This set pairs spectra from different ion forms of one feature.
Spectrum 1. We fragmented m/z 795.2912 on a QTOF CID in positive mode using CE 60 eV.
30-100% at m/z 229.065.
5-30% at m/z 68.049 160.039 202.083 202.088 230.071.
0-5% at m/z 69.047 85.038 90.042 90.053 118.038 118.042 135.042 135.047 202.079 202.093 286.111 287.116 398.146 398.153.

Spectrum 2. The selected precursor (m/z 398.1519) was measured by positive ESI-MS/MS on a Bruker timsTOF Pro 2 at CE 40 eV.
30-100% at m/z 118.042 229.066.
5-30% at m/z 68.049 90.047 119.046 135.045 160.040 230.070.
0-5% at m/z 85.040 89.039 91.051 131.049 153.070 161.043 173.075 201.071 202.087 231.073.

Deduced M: 397.1420 from 795.2912 as [2M+H]+, 397.1446 from 398.1519 as [M+H]+.
Question: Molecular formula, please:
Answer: C21H20FN3O4
Question: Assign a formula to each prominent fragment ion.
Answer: from the [M+H]+ precursor, 229.066 C14H10FO2+, 160.040 C9H6NO2+, 135.045 C8H7O2+, 68.049 C4H6N+
Question: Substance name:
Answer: (3R,5R)-1-{3-[(3-fluorophenoxy)methyl]benzoyl}-5-(5-methyl-1,3,4-oxadiazol-2-yl)pyrrolidin-3-ol
Question: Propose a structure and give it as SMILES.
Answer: Cc1nnc(C2CC(O)CN2C(=O)c2cccc(COc3cccc(F)c3)c2)o1
